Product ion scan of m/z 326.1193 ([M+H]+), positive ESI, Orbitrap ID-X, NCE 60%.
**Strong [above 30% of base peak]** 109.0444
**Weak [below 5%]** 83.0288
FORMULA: C19H16FNO3
PRECURSOR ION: C19H17FNO3+
RDBE: 12
SMILES: COC(=O)c1cc(OCc2ccccc2F)c2cc(C)ccc2n1
